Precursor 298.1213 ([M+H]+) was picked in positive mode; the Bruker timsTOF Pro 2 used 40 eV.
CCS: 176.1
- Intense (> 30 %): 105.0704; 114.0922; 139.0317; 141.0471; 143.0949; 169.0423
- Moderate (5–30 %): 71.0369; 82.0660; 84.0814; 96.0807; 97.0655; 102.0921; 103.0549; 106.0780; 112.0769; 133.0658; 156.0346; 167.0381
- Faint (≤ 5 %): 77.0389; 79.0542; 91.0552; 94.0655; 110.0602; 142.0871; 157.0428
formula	C15H20ClNO3
fragments	169.0423 C9H10ClO+, 143.0949 C7H13NO2+, 141.0471 C8H10Cl+, 139.0317 C8H8Cl+, 105.0704 C8H9+
smiles	Cc1cc(OCC(=O)N2CC(C)(CO)C2)cc(C)c1Cl
name	2-(4-chloro-3,5-dimethylphenoxy)-1-[3-(hydroxymethyl)-3-methylazetidin-1-yl]ethan-1-one
